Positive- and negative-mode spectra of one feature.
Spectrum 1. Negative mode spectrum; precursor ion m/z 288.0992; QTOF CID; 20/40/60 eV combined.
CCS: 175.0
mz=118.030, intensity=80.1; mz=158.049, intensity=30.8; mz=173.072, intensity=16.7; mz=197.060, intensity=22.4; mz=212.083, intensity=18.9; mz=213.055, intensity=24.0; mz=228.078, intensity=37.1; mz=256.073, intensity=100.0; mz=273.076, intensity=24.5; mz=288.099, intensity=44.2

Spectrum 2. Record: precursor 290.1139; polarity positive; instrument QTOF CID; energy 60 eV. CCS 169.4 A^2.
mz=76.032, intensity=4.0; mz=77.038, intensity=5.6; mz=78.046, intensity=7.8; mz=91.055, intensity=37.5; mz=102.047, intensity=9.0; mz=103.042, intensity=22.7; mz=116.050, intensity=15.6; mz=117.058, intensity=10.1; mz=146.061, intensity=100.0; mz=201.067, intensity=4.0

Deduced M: 289.1065 from 288.0992 as [M-H]-; 289.1066 from 290.1139 as [M+H]+.
{"formula": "C14H15N3O4", "fragments": "from the [M+H]+ precursor, 201.067 C11H9N2O2+, 91.055 C7H7+, 78.046 C6H6+, 77.038 C6H5+, 76.032 C6H4+", "smiles": "COC(=O)CNC(=O)c1cc(-c2ccc(OC)cc2)n[nH]1"}
